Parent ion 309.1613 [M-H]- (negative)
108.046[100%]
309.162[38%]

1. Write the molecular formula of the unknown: C19H22N2O2
2. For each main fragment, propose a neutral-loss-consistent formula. 108.046 C6H6NO-
3. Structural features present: amide, benzene ring, pyridine
4. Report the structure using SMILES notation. Cn1c(C(=O)NC(c2ccccc2)C2CCCC2)cccc1=O
5. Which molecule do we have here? N-[cyclopentyl(phenyl)methyl]-1-methyl-6-oxo-1,6-dihydropyridine-2-carboxamide
6. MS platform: Bruker timsTOF Pro 2
7. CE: 20 eV
8. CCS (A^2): 179.4
